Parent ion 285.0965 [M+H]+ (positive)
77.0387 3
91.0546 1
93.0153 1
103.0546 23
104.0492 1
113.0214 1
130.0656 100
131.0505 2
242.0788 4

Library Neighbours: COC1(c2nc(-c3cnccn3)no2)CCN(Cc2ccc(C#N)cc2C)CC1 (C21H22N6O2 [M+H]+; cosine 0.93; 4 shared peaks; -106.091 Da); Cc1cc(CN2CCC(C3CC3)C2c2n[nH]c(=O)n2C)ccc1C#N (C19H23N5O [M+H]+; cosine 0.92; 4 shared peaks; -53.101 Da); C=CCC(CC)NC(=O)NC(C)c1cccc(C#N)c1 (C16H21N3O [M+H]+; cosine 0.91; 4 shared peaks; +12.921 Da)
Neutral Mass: 284.0885
Formula: C12H11F3N4O
Fragments: 103.0546 C8H7+
Smiles: OC(Cn1nnnc1C=Cc1ccccc1)C(F)(F)F
Instrument: Bruker timsTOF Pro 2
Collision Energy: 40 eV
Ccs: 161.0
